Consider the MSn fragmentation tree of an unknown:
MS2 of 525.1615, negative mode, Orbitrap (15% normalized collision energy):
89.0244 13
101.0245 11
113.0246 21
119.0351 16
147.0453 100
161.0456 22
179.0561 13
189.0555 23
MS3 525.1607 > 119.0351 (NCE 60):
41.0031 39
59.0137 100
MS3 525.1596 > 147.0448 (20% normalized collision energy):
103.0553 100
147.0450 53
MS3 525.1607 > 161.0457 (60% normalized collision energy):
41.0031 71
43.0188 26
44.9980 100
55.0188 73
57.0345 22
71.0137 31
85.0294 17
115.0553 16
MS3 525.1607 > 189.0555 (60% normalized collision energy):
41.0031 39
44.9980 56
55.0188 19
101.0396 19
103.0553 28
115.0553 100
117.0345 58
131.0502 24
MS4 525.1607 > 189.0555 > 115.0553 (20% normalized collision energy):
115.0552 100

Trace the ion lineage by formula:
C24H29O13- -(C20H22O9)-> C4H7O4-
C24H29O13- -(C15H22O11)-> C9H7O2-
C24H29O13- -(C18H20O8)-> C6H9O5-
C24H29O13- -(C13H20O10)-> C11H9O3- -(C2H2O3)-> C9H7-
Q: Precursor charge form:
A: [M+HCOO]-
Q: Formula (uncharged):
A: C23H28O11
Q: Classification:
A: Lipids and lipid-like molecules > Fatty Acyls > Fatty acyl glycosides
Q: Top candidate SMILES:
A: COC(=O)C1=CC(O)C(O)C(OC2OC(CO)C(O)C(O)C2OC(=O)C=Cc2ccccc2)C1
